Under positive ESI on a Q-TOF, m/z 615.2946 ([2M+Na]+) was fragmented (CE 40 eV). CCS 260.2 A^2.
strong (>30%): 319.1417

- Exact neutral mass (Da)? 296.1525
- Provide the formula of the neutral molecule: C18H20N2O2
